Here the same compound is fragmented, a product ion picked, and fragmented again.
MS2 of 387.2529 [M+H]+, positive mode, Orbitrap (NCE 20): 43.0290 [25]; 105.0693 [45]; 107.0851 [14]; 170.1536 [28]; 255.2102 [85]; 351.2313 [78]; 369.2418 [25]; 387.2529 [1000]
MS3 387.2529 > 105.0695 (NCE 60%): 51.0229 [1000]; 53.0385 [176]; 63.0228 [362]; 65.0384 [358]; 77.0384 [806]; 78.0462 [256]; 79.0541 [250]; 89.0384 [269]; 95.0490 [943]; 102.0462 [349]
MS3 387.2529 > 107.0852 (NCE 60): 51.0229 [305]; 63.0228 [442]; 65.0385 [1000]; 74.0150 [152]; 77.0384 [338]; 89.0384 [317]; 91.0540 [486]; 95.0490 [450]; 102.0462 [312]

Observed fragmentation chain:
C24H35O4+ -(C16H26O4)-> C8H9+
C24H35O4+ -(C16H24O4)-> C8H11+
- Which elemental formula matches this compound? C24H34O4
- How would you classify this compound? Steroid lactones
- Structural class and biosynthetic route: Terpenoids > Steroids > Bufadienolides
- Identify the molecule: bufalin
- Report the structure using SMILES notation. CC12CCC(O)CC1CCC1C2CCC2(C)C(c3ccc(=O)oc3)CCC12O
- In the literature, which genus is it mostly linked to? Bufo
